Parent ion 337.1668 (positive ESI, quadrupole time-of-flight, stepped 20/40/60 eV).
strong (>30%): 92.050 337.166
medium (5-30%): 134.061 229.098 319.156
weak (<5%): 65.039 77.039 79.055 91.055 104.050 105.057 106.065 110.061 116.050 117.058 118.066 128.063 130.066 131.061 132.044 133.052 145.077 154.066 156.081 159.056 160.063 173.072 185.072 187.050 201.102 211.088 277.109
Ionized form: [M+H]+. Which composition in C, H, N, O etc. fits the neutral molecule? C19H20N4O2. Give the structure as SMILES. N(C(=O)c1cc(C2CC2)nc2onc(CCC)c12)c1ncccc1C.
